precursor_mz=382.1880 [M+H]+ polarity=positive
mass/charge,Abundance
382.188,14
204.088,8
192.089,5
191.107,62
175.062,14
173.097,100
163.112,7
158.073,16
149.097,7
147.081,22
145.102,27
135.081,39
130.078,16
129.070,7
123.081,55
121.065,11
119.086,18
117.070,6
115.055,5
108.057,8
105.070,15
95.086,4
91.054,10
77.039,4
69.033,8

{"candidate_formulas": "C13H29ClN7O2P (-0.4 ppm), C20H23N5O3 (+1.7 ppm), C9H26ClF2N9O3 (-2.1 ppm), C18H22F3N5O (+8.1 ppm), C18H30F3NS2 (+9.3 ppm); 60 CHNOPSFCl formulas within 10 ppm", "formula": "C20H23N5O3", "precursor_ion": "C20H24N5O3+", "smiles": "Cc1ccc(CNC(=O)c2nc3nc(C)cc(C)n3n2)c(OC2CCOC2)c1", "name": "5,7-dimethyl-N-{[4-methyl-2-(oxolan-3-yloxy)phenyl]methyl}-[1,2,4]triazolo[1,5-a]pyrimidine-2-carboxamide", "instrument": "Bruker timsTOF Pro 2", "collision_energy": "20/40/60 eV combined", "ccs": "191.9"}
